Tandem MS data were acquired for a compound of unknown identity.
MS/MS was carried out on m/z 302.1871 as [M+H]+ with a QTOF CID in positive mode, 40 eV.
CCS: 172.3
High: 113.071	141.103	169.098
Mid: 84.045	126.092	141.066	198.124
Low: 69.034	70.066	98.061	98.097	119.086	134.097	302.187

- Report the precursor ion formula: C17H24N3O2+
- Fragmentation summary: 169.098 C8H13N2O2+, 141.103 C7H13N2O+, 113.071 C5H9N2O+
- Precursor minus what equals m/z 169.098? C9H11N
- Based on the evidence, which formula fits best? C17H23N3O2
- What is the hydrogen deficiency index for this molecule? 8
- Molecular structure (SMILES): CC1(C)NC(=O)N(CCCN2CCc3ccccc3C2)C1=O
